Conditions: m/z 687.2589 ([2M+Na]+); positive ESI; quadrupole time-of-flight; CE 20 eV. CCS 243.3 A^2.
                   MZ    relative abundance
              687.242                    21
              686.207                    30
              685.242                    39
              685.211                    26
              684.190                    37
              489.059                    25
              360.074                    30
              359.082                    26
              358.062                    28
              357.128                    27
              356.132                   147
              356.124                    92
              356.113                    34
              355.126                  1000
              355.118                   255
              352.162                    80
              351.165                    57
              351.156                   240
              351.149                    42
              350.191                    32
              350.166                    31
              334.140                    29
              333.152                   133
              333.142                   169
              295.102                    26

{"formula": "C15H19F3N2O3"}
